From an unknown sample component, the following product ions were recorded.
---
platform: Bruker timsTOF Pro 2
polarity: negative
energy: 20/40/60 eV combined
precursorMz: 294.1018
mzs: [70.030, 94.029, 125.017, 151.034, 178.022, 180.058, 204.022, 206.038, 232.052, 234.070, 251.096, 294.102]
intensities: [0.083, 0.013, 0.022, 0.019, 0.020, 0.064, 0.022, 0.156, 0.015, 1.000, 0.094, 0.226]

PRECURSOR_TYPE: [M-H]-. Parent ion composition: C14H17ClN3O2-. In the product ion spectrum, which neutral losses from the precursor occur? CHNO (isocyanic acid) to 251.096. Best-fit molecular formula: C14H18ClN3O2. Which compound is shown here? (3-{[(4-chlorophenyl)methyl](cyclopropyl)amino}propanoyl)urea. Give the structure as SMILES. NC(=O)NC(=O)CCN(Cc1ccc(Cl)cc1)C1CC1.
